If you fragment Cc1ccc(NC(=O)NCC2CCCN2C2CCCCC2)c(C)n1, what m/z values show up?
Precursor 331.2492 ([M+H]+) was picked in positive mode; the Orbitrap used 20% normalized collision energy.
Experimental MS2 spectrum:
101.1073 / 0.03
149.0710 / 0.07
166.1591 / 0.09
183.1857 / 0.33
331.2493 / 1.00
